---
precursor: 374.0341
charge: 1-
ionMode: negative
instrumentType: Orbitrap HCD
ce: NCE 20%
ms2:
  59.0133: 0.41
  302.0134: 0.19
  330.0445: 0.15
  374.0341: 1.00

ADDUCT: [M-H]-
NEUTRAL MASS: 375.0429
CANDIDATE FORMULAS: C9H14F5NO7S (+0.7 ppm), C10H19ClN3O6PS (-1.9 ppm), C12H13F4NO6S (+3.7 ppm), C19H15Cl2NO3 (-4.1 ppm); 78 CHNOPSFCl formulas within 5 ppm
FORMULA: C19H15Cl2NO3
FRAGMENTS: 330.0445 C18H14Cl2NO-; 302.0134 C16H10Cl2NO-; 59.0133 C2H3O2-
RDBE: 12
SMILES: O=C(O)CCCc1nc(-c2ccc(Cl)c(Cl)c2)c(-c2ccccc2)o1
